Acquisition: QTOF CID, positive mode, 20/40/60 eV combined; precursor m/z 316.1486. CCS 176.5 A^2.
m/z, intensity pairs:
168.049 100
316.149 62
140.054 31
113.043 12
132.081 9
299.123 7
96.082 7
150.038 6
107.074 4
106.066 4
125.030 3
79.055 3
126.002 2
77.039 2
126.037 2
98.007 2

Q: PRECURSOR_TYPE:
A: [M+H]+
Q: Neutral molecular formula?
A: C17H21N3OS
Q: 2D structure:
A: CC(C)(C)c1ncsc1C(=O)N1c2ccccc2CC1CN
